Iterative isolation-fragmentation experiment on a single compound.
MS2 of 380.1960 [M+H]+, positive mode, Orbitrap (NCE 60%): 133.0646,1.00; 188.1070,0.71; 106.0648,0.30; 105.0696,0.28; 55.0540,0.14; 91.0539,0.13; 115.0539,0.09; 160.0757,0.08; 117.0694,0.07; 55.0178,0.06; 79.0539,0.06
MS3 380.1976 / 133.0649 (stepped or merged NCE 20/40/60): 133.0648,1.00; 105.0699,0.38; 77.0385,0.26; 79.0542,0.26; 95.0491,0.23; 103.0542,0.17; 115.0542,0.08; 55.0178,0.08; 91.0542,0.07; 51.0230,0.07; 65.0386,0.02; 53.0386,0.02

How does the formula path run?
C22H26N3O3+, minus C13H17N3O2 gives C9H9O+
formula: C22H25N3O3
smiles: O=C(NCc1cccc(NC(=O)C2CCC2)c1)NC1c2ccccc2CC1O
